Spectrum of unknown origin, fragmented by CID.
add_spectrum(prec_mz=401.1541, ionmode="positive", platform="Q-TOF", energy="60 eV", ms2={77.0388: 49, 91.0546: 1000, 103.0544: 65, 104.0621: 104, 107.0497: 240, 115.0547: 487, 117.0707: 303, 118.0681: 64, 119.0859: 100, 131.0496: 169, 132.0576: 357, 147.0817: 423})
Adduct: [M+H]+
Neutral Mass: 400.1457
Precursor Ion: C21H25N2O4S+
Fragments: 147.0817 C10H11O+; 132.0576 C9H8O+; 131.0496 C9H7O+; 117.0707 C9H9+; 115.0547 C9H7+; 107.0497 C7H7O+; 104.0621 C8H8+; 91.0546 C7H7+
Diagnostic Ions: 91.0546 = benzyl/tropylium, 77.0388 = phenyl
Formula: C21H24N2O4S
Rdbe: 11
Groups: amide; methoxy; aniline nitrogen; sulfonamide; benzene ring
Smiles: COc1cccc(C2(C(=O)N3CCN(S(C)(=O)=O)c4ccccc4C3)CC2)c1
Name: 1-methanesulfonyl-4-[1-(3-methoxyphenyl)cyclopropanecarbonyl]-2,3,4,5-tetrahydro-1H-1,4-benzodiazepine
